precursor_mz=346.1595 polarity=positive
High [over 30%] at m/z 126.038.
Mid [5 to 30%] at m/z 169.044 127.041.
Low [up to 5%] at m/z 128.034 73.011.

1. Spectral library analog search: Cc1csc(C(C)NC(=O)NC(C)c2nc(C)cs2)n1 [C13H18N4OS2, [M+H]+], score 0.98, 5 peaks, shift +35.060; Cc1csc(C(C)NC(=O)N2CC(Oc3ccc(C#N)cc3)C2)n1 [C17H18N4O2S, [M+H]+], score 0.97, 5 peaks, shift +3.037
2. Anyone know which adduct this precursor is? [M+H]+
3. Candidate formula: C18H23N3O2S
4. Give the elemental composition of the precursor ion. C18H24N3O2S+
5. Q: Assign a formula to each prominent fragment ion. 169.044 C7H9N2OS+; 126.038 C6H8NS+
6. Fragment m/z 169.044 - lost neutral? C11H15NO
7. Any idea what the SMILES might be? Cc1cnc(C(C)NC(=O)NCC2CCOC2c2ccccc2)s1
8. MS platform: Bruker timsTOF Pro 2
9. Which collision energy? 40 eV
10. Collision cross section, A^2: 180.3
